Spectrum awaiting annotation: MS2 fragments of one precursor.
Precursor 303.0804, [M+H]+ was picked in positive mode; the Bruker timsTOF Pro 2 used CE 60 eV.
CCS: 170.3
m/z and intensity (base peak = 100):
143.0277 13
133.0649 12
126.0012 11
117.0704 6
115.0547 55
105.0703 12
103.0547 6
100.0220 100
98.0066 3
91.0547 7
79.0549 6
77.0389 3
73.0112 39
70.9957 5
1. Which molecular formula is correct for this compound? C15H14N2O3S
2. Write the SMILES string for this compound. Cc1ncsc1C(=O)NC1CC(C(=O)O)c2ccccc21
3. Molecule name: 3-(4-methyl-1,3-thiazole-5-amido)-2,3-dihydro-1H-indene-1-carboxylic acid
